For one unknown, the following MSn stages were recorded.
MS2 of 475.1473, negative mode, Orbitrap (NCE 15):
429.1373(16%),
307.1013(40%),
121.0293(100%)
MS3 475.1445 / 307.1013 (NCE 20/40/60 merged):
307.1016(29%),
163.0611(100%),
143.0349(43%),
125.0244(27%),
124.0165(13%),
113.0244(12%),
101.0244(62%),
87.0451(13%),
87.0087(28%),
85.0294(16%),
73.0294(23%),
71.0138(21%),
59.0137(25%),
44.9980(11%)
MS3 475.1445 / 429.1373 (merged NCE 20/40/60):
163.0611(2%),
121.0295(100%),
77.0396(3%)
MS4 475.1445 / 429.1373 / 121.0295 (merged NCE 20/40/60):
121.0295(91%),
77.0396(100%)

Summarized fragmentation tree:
C20H27O13-, minus C8H8O4 gives C12H19O9-
C20H27O13-, minus CH2O2 gives C19H25O11-, minus C12H20O9 gives C7H5O2-
How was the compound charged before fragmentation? [M+HCOO]-
Elemental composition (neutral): C19H26O11
Is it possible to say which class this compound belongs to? Organooxygen compounds / Carbohydrates and carbohydrate conjugates
SMILES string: O(CC1OC(OC2COC(CO)C(O)C2O)C(O)C(O)C1O)C(=O)c1ccccc1
